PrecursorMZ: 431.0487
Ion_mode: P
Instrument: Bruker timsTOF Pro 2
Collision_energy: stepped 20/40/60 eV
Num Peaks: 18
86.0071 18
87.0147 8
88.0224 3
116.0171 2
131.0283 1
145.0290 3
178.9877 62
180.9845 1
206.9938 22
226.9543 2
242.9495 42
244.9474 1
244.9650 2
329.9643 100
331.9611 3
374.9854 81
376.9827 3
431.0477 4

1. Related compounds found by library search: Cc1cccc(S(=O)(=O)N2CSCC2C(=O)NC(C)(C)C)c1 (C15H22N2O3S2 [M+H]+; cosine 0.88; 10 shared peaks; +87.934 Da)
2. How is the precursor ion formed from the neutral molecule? [M+H]+
3. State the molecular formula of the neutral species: C15H18ClF3N2O3S2
4. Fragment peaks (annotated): 374.9854 C11H11ClF3N2O3S2+, 329.9643 C10H8ClF3NO2S2+, 88.0224 C3H6NS+
5. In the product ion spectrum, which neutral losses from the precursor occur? C4H8 (butene) to 374.9854
6. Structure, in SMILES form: CC(C)(C)NC(=O)C1CSCN1S(=O)(=O)c1ccc(Cl)c(C(F)(F)F)c1
